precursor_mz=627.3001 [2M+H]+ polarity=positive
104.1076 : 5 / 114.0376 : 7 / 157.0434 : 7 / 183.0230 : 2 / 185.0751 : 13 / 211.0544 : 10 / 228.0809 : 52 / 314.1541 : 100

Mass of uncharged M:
313.1460
Which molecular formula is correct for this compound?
C14H23N3O3S
Which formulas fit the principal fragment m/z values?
185.0751 C8H13N2OS+, 157.0434 C6H9N2OS+, 114.0376 C5H8NS+
What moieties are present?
amide; alcohol; urea; thiophene
Write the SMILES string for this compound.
CCNC(=O)c1cc(NC(=O)NC(C)(CC)CO)c(C)s1
Which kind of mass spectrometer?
Bruker timsTOF Pro 2
Energy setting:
stepped 20/40/60 eV
Collision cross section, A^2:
241.2
